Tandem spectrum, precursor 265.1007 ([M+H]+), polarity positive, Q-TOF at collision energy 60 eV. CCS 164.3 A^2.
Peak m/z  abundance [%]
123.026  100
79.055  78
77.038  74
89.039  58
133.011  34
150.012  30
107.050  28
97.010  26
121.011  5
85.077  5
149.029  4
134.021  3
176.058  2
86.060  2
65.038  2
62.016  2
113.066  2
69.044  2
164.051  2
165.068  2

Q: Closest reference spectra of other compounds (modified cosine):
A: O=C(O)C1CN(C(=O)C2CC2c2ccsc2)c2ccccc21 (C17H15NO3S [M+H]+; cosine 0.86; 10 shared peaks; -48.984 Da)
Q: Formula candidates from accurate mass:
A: C13H16N2O2S (+0.7 ppm), C13H13F5 (-1.2 ppm), C8H17ClN6S (+3.9 ppm), C14H17O3P (+7.2 ppm), C10H15ClF2N4 (-7.2 ppm); 25 CHNOPSFCl formulas within 10 ppm
Q: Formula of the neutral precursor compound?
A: C13H16N2O2S
Q: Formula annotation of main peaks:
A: 150.012 C8H6OS+, 133.011 C8H5S+, 123.026 C7H7S+, 107.050 C7H7O+, 97.010 C5H5S+
Q: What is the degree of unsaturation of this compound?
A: 7
Q: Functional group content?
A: amide, lactam, piperazine, thiophene
Q: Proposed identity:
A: rac-1-methyl-4-[(1R,2R)-2-(thiophen-3-yl)cyclopropanecarbonyl]piperazin-2-one
Q: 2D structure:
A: CN1CCN(C(=O)C2CC2c2ccsc2)CC1=O
